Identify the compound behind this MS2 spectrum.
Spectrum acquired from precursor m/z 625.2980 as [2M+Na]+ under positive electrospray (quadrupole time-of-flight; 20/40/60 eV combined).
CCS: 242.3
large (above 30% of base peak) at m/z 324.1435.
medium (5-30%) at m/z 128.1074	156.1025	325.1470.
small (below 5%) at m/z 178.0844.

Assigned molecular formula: C15H19N5O2. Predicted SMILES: COC(=O)C1CCCCN1Cc1nnnn1-c1ccccc1. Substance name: methyl 1-[(1-phenyl-1H-1,2,3,4-tetrazol-5-yl)methyl]piperidine-2-carboxylate.
